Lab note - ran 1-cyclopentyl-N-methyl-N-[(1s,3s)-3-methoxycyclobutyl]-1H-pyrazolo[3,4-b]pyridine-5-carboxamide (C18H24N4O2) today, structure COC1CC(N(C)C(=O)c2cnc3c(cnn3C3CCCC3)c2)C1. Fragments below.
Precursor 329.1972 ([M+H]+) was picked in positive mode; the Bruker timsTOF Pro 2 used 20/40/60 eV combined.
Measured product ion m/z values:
mz,intensity,formula
91.029,32,
118.040,369,C6H4N3+
146.035,801,C7H4N3O+
148.050,61,C7H6N3O+
214.098,999,C12H12N3O+
261.134,23,C13H17N4O2+
329.198,226,C18H25N4O2+
